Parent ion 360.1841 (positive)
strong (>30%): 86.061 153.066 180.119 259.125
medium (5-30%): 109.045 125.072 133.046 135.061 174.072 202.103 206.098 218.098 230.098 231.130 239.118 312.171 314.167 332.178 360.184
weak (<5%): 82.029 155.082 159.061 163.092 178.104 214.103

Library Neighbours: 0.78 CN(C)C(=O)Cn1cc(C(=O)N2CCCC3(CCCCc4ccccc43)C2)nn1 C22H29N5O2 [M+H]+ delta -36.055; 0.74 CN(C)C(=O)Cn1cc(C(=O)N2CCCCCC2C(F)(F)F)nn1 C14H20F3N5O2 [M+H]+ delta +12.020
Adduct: [M+H]+
Formula: C18H22FN5O2
Fragments: 206.098 C12H13FNO+; 180.119 C11H15FN+; 178.104 C11H13FN+; 174.072 C11H9FN+; 135.061 C9H8F+; 133.046 C9H6F+; 109.045 C7H6F+; 86.061 C4H8NO+
Smiles: CN(C)C(=O)Cn1cc(C(=O)N2CCCC2Cc2ccc(F)cc2)nn1
Instrument: Bruker timsTOF Pro 2
Collision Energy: 20/40/60 eV combined
Ccs: 261.1
